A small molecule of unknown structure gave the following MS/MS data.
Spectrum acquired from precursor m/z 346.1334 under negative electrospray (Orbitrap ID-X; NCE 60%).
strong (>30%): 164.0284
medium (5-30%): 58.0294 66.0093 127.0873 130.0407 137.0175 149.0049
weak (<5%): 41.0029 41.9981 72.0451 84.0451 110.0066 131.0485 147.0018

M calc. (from [M-H]-): 346.1334 + 1.0073 = 347.1407 Da
Candidate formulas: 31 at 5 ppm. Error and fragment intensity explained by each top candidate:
C13H19F2N5O4 +0.5 ppm, 90%
C16H21N5O2S -2.6 ppm, 100%
C10H20F3N5O5 -2.8 ppm, 82%
C12H24ClF2N3O4 -4.8 ppm, 88%
Fragment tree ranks C16H21N5O2S first (-2.6 ppm, RDBE 9).
Explained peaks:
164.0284 C7H6N3S-, loss of C9H14N2O2
149.0049 C6H3N3S-, loss of C10H17N2O2
137.0175 C6H5N2S-, loss of C10H15N3O2
127.0873 C6H11N2O-, loss of C10H9N3OS
58.0294 C2H4NO-, loss of C14H16N4OS
41.0029 C2HO-, loss of C14H19N5OS
This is 1-(4-acetylpiperazin-1-yl)-3-({5-methylthieno[2,3-d]pyrimidin-4-yl}amino)propan-1-one (C16H21N5O2S): N(CCC(=O)N1CCN(C(C)=O)CC1)c1ncnc2scc(C)c12
